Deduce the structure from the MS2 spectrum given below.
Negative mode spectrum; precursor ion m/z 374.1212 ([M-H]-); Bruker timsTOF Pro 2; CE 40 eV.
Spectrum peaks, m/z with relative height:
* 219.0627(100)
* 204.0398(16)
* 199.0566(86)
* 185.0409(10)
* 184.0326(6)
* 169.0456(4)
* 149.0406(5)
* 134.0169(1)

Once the [M-H]- adduct is accounted for, M = 374.1212 + 1.0073 = 375.1285 Da.
With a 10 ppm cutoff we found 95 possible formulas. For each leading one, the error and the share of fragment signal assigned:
C20H19F2NO4 +0.7 ppm, 100%
C21H15F2N5 -2.9 ppm, 100%
C23H18FNO3 +3.7 ppm, 100%
Fragment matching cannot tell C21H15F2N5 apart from C20H19F2NO4; the correct formula is C20H19F2NO4 (+0.7 ppm, RDBE 11).
Breaking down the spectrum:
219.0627 C13H9F2O-, loss of C7H9NO3
204.0398 C12H6F2O-, loss of C8H12NO3
199.0566 C13H8FO-, loss of C7H10FNO3
185.0409 C12H6FO-, loss of C8H12FNO3
184.0326 C12H5FO-, loss of C8H13FNO3
169.0456 C12H6F-, loss of C8H12FNO4
149.0406 C9H6FO-, loss of C11H12FNO3
These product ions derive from COc1ccc(-c2ccc(C(=O)N3CCCC(C(=O)O)C3)c(F)c2)c(F)c1, molecular formula C20H19F2NO4.
